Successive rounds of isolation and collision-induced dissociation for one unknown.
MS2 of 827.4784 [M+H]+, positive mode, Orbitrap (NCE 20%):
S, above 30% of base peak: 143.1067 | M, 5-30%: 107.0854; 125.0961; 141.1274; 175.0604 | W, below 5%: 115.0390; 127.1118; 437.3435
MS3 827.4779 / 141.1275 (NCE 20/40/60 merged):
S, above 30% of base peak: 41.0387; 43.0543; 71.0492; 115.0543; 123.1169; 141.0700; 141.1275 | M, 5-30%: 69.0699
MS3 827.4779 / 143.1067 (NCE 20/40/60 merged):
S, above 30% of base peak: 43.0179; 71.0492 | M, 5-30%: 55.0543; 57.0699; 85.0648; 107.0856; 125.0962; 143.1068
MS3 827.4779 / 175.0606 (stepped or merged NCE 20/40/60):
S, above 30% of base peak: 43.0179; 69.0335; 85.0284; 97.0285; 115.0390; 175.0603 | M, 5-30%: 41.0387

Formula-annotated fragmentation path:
C43H71O15+, minus C34H54O14 gives C9H17O+
C43H71O15+, minus C35H56O13 gives C8H15O2+
C43H71O15+, minus C36H60O10 gives C7H11O5+
formula: C43H70O15
smiles: CC(=O)OC1C(O)COC(OC2CCC34CC35CCC3(C)C(C6(C)CCC(C(C)(C)O)O6)C(O)CC3(C)C5CC(OC3OC(CO)C(O)C(O)C3O)C4C2(C)C)C1O
name: Isoastragaloside II
